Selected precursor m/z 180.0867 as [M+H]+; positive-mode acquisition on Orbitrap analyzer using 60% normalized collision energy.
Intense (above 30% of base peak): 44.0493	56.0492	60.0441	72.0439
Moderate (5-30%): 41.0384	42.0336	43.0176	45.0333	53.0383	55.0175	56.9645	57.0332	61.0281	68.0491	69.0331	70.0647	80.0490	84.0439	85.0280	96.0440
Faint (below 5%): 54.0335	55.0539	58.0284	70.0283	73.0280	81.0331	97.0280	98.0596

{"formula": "C6H13NO5", "groups": "aldehyde, alcohol, primary amine", "smiles": "NC(C=O)C(O)C(O)C(O)CO", "name": "(2R,3R,4S,5R)-2-amino-3,4,5,6-tetrahydroxyhexanal"}
